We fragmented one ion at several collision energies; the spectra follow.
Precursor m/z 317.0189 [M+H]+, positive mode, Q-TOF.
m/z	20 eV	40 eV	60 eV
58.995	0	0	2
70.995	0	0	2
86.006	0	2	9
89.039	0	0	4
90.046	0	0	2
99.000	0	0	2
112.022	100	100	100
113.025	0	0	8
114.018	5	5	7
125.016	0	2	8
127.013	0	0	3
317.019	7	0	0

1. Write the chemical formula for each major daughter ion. 112.022 C5H6NS+
2. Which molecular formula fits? C12H13ClN2O2S2
3. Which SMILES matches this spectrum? Cc1ccc(Cl)cc1S(=O)(=O)NC(C)c1nccs1
